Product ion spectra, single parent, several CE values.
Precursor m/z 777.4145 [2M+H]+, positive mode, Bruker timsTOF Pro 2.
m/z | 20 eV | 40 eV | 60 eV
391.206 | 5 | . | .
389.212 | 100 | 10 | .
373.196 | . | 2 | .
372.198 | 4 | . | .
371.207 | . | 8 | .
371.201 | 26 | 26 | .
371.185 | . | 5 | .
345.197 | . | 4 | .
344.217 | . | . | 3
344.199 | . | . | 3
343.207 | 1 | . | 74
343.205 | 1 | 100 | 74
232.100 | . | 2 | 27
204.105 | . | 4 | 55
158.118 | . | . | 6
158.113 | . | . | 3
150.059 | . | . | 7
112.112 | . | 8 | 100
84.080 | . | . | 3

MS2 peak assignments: 343.205 C17H31N2O3S+; 232.100 C10H18NO3S+; 204.105 C9H18NO2S+; 112.112 C7H14N+. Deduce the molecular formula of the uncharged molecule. C18H32N2O5S. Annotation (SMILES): CCCCS(=O)(=O)N1CCC(C(=O)NC2(C(=O)O)CCC(C)CC2)CC1.
